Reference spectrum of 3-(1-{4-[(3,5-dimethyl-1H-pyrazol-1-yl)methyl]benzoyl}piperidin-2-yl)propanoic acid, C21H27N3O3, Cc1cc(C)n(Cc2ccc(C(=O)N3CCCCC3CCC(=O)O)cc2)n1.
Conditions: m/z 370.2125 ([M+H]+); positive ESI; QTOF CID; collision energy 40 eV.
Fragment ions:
# above 30% of base peak
213.104 [C13H13N2O+]; 185.108 [C12H13N2+]; 156.102 [C8H14NO2+]; 138.092 [C8H12NO+]; 107.061 [C6H7N2+]; 91.055 [C7H7+]
# 5-30%
246.150 [C15H20NO2+]; 135.045
CCS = 187.5
